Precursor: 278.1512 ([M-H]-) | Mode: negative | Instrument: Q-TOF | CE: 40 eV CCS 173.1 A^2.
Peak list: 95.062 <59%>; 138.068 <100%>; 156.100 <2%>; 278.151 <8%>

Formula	C14H21N3O3
Fragments	138.068 C6H8N3O-, 95.062 C5H7N2-
Smiles	C1CCCCC(C(=O)O)C1NC(=O)c1cnn(CC)c1
